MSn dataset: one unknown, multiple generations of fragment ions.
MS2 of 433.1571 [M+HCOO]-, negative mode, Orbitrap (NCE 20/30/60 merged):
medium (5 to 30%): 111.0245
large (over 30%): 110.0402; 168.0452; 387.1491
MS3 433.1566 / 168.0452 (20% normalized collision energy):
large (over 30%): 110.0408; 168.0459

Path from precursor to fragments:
C25H22FN2O4-, minus C14H16FNO3 gives C11H6NO-
FORMULA	C24H21FN2O2
SMILES	O=C(COc1ccc(F)cc1)NCC(c1ccccc1)c1c[nH]c2ccccc12
